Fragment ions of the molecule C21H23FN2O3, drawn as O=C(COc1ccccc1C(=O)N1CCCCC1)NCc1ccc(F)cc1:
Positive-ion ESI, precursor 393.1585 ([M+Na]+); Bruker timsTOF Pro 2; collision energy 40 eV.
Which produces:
393.159, 100; 226.084, 50; 227.091, 35; 308.069, 28; 106.063, 11; 240.103, 4; 240.096, 3; 309.067, 3
